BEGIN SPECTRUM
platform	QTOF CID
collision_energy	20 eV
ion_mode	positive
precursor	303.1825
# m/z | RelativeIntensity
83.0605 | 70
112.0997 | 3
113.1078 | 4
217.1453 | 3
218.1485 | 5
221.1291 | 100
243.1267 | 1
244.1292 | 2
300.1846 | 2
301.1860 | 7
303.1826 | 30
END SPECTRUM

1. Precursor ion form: [M+H]+
2. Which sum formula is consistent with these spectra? C16H22N4O2
3. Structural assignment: CCN1CCN(C(=O)Cc2ccoc2)CC1c1nccn1C
4. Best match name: 1-[4-ethyl-3-(1-methyl-1H-imidazol-2-yl)piperazin-1-yl]-2-(furan-3-yl)ethan-1-one
